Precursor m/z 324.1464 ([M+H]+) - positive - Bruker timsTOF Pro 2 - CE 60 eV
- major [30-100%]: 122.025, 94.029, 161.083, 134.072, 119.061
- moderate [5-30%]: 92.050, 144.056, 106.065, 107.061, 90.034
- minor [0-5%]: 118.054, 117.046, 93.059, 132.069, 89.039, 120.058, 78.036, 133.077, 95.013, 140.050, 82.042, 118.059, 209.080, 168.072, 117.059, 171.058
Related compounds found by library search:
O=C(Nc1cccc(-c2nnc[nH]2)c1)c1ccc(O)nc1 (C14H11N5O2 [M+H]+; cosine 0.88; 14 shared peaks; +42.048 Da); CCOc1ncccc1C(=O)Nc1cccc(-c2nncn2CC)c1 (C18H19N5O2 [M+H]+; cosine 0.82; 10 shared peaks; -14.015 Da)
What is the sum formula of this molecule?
C17H17N5O2
Fragment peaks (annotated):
161.083 C8H9N4+; 122.025 C6H4NO2+; 94.029 C5H4NO+
Structure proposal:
CC(C)Oc1ccc(C(=O)Nc2cccc(-c3nnc[nH]3)c2)cn1
